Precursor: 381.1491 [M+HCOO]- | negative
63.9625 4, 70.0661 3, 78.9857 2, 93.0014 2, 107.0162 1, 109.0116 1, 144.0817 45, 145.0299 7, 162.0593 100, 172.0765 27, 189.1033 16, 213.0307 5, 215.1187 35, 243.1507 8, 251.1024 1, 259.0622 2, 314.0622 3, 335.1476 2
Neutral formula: C17H24N2O3S. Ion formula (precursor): C18H25N2O5S-. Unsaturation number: 7. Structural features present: sulfone, urea, benzene ring. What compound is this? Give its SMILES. CC1C(C)S(=O)(=O)CCN1C(=O)NCc1ccc2c(c1)CCC2. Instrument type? Bruker timsTOF Pro 2. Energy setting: 40 eV. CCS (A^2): 191.3.
